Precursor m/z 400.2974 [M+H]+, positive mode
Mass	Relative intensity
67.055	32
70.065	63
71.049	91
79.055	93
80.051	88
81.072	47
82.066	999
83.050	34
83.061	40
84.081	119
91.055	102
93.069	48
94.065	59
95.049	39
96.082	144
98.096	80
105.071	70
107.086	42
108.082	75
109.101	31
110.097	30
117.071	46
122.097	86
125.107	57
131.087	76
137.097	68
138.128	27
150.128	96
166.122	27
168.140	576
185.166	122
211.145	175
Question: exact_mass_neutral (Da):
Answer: 399.2886
Question: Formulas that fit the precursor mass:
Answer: C24H37N3O2 (+3.9 ppm), C13H37N9O5 (-4.1 ppm), C21H41N3O2S (-4.6 ppm), C19H35F2N7 (-5.2 ppm); 24 CHNOPSFCl formulas within 10 ppm
Question: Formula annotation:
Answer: C24H37N3O2
Question: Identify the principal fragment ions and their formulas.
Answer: 211.145 C11H19N2O2+, 185.166 C10H21N2O+, 168.140 C10H18NO+, 150.128 C10H16N+, 96.082 C6H10N+, 91.055 C7H7+, 84.081 C5H10N+, 82.066 C5H8N+
Question: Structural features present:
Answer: primary amine; urea; benzene ring; piperidine
Question: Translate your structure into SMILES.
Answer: CC1(C)CCC(CNC(=O)N2CCC(C3OCCCC3N)CC2)c2ccccc21
Question: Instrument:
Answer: Bruker timsTOF Pro 2
Question: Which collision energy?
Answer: 60 eV
Question: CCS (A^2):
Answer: 192.3
